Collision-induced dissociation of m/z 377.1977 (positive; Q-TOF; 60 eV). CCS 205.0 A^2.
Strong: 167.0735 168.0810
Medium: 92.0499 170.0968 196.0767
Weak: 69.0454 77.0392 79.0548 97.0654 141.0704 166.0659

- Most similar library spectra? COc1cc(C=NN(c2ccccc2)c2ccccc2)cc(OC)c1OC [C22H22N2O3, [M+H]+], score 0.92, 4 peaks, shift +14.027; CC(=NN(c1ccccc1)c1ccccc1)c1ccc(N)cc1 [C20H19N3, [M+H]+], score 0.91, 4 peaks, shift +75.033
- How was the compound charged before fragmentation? [M+H]+
- Theoretical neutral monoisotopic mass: 376.1899
- From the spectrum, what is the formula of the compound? C22H24N4O2
- Report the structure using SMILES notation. c1nccn1CC1CC(O)C(NC(=O)c2cccc(Nc3ccccc3)c2)C1
